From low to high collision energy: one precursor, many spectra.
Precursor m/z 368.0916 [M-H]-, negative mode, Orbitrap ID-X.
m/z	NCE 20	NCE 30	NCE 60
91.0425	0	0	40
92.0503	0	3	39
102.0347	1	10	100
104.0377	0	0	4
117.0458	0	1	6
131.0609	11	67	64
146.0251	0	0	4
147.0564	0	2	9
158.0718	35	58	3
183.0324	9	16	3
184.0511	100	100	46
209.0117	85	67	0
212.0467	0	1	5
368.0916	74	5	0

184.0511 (C10H6N3O-) rules the low-energy spectrum, and 102.0347 (C7H4N-) rules the high-energy one.
Q: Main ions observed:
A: 209.0117 C9H6ClN2O2-; 184.0511 C10H6N3O-; 183.0324 C8H8ClN2O-; 158.0718 C9H8N3-; 131.0609 C8H7N2-; 102.0347 C7H4N-; 92.0503 C6H6N-; 91.0425 C6H5N-
Q: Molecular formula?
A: C18H16ClN5O2
Q: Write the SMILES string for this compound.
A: CC(=O)Nc1cc(NC(=O)Cc2cnn(-c3ccccc3)n2)ccc1Cl
